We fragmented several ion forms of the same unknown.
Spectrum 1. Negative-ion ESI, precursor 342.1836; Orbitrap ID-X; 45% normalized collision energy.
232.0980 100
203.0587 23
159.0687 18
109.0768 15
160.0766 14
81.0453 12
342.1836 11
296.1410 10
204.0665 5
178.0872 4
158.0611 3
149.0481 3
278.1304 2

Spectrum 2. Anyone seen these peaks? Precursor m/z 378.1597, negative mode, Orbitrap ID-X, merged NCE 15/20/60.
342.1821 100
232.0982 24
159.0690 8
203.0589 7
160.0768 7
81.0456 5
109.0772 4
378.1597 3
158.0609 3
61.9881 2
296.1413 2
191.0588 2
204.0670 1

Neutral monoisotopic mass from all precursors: 343.1909 from 342.1836 as [M-H]-, 343.1903 from 378.1597 as [M+Cl]-.
formula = C19H25N3O3
fragments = from the [M-H]- precursor, 232.0980 C13H14NO3-, 203.0587 C11H9NO3-, 160.0766 C10H10NO-, 159.0687 C10H9NO-, 109.0768 C6H9N2-
smiles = CCOC(=O)C1=C(C)NC2=C(C(=O)CCC2)C1c1cnn(CC)c1C
